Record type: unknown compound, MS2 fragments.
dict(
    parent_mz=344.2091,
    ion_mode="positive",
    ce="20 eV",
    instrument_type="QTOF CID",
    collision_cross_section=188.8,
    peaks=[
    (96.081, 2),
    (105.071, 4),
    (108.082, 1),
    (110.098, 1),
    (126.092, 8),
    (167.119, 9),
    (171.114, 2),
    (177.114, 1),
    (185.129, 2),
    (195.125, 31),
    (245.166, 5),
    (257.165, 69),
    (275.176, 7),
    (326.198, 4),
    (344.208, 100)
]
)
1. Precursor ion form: [M+H]+
2. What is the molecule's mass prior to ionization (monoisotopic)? 343.2008
3. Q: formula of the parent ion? C18H26N5O2+
4. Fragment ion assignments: 326.198 C18H24N5O+; 275.176 C16H23N2O2+; 257.165 C16H21N2O+; 245.166 C15H21N2O+; 195.125 C9H15N4O+; 167.119 C9H15N2O+; 126.092 C7H12NO+; 105.071 C8H9+
5. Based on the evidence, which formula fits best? C18H25N5O2
6. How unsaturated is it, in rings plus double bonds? 9
7. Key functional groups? amide, alcohol, tertiary amine, benzene ring, piperidine
8. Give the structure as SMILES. Cc1cccc(CNC(=O)CN2CCCC(O)(Cn3ccnn3)C2)c1
9. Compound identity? 2-{3-hydroxy-3-[(1H-1,2,3-triazol-1-yl)methyl]piperidin-1-yl}-N-[(3-methylphenyl)methyl]acetamide
